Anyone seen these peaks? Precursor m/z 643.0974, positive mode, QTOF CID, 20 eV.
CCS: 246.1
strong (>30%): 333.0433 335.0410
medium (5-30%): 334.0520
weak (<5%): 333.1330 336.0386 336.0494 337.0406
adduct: [2M+Na]+
formula: C14H15ClN2O2S
fragments: 333.0433 C14H15ClN2NaO2S+
